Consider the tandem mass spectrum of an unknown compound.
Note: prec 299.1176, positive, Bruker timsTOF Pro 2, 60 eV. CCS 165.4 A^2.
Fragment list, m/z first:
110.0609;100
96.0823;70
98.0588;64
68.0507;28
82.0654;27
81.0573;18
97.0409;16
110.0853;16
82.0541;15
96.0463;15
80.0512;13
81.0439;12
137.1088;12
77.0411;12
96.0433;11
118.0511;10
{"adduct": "[M+H]+", "formula": "C12H18N4O3S", "smiles": "CN1CC2C(CCCN2S(=O)(=O)c2ccnn2C)C1=O"}
